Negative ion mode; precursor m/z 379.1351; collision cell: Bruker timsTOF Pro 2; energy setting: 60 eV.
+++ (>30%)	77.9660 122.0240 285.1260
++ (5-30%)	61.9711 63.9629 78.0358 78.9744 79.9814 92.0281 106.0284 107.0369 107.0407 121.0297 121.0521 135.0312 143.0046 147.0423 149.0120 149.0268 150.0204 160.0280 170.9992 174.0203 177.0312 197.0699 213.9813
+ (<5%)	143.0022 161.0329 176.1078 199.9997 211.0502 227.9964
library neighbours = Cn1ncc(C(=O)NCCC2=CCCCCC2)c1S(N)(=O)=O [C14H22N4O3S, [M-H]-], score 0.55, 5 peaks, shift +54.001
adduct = [M-H]-
neutral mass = 380.1406
candidate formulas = C16H21FN6O2S (-1.8 ppm), C16H27ClFN2O3P (-2.1 ppm), C18H24N2O5S (+4.7 ppm); 119 CHNOPSFCl formulas within 10 ppm
formula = C18H24N2O5S
fragments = 170.9992 C6H5NO3S-; 92.0281 C6H4O-; 79.9814 H2NO2S-; 78.9744 HNO2S-; 78.0358 C5H4N-; 77.9660 NO2S-; 63.9629 O2S-; 61.9711 NOS-
rdbe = 8
smiles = COc1ccc(S(N)(=O)=O)c(OC)c1C(=O)N1CC2(CCC2)C1C1CC1
name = 3-{1-cyclopropyl-2-azaspiro[3.3]heptane-2-carbonyl}-2,4-dimethoxybenzene-1-sulfonamide
